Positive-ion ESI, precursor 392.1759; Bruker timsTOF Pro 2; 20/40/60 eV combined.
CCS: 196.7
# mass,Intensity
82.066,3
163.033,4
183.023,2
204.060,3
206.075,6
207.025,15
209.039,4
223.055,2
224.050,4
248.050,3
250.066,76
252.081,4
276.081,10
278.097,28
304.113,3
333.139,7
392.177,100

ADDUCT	[M+H]+
CANDIDATE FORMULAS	C18H25N5O3S (+2.1 ppm), C16H27F2N5S2 (+2.6 ppm), C10H21F4N9O3 (-4.4 ppm), C12H26N9O2PS (+4.7 ppm), C15H21N9O4 (-7.7 ppm); 98 CHNOPSFCl formulas within 10 ppm
FORMULA	C18H25N5O3S
SMILES	CCOC(=O)c1sc2nc(C)nc(N3CCN(CC(=O)NC)CC3)c2c1C
